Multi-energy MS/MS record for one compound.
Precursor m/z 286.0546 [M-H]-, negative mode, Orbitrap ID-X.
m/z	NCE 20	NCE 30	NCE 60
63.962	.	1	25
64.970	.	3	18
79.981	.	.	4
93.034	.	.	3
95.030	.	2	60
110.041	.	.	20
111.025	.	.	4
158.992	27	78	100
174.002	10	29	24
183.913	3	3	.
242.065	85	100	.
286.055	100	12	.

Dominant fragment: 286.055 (C12H13FNO4S-) at low energy, 158.992 (C6H4FO2S-) at high energy.
- Deduce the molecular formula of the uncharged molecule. C12H14FNO4S
- Name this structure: 1-[(4-fluorophenyl)sulfonyl]-4-piperidinecarboxylic acid
- SMILES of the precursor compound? O=C(O)C1CCN(S(=O)(=O)c2ccc(F)cc2)CC1
